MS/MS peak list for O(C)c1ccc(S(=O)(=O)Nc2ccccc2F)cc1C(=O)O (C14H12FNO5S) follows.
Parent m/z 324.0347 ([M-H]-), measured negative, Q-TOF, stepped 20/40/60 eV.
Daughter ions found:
strong (>30%): 250.0349 139.9937 110.0406
medium (5-30%): 280.0453 186.0722 174.0027 172.9953 121.0289 109.0328 90.0337 89.0260 76.0310
Ion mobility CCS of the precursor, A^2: 243.1
